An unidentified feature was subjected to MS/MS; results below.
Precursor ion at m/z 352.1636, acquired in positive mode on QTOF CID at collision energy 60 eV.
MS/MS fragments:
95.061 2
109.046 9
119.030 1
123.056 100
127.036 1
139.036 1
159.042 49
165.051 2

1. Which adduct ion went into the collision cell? [M+H]+
2. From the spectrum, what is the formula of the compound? C18H20F3N3O
3. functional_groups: amide, benzene ring, pyrazole, trifluoromethyl
4. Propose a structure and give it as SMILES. FC(F)(F)c1ccc(C2CCCC2NC(=O)c2n[nH]c(C)c2C)cc1
5. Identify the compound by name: 4,5-dimethyl-N-{2-[4-(trifluoromethyl)phenyl]cyclopentyl}-1H-pyrazole-3-carboxamide
